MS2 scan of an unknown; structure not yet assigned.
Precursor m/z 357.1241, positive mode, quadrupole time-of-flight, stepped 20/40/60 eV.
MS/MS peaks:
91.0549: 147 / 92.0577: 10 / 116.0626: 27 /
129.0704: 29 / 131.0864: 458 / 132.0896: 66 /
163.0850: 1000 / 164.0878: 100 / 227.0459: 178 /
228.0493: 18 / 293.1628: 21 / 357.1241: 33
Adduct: [M+Na]+
Formula: C17H22N2O3S
Smiles: CC(C)(C)c1nc(CS(=O)(=O)C2CCCc3ccccc32)no1
